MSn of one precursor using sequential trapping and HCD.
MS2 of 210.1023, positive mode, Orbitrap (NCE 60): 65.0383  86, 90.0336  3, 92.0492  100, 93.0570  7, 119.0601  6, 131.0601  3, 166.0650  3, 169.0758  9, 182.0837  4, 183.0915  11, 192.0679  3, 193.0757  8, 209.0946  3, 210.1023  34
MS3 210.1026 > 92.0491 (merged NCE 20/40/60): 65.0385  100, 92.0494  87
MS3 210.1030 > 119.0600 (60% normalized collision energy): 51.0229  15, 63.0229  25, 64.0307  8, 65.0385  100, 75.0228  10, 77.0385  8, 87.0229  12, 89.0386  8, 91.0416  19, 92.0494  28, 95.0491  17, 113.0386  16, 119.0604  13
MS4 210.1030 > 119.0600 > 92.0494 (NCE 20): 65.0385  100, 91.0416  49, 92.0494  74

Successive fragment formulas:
C13H12N3+ -(C7H6N2)-> C6H6N+
C13H12N3+ -(C6H5N)-> C7H7N2+ -(CHN)-> C6H6N+
Adduct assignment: [M+H]+
Top-ranked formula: C13H11N3
Connectivity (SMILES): Nc1ccccc1-c1nc2ccccc2[nH]1
